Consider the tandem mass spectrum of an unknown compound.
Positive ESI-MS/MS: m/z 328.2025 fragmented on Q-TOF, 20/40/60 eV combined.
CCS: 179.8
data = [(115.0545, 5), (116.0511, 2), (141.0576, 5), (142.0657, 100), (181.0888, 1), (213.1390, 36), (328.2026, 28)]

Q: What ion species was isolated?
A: [M+H]+
Q: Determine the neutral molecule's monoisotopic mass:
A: 327.1947
Q: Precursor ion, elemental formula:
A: C19H26N3O2+
Q: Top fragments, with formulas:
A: 213.1390 C14H17N2+; 142.0657 C10H8N+; 141.0576 C10H7N+
Q: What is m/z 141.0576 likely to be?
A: C10H7N+
Q: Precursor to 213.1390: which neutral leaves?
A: C5H9NO2
Q: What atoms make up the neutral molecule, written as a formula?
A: C19H25N3O2
Q: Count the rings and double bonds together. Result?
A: 9
Q: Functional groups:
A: amide; secondary amine; benzene ring; pyridine; morpholine
Q: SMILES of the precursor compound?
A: C1COCCN1C(=O)C(NCc1cccc2cccnc12)C(C)C
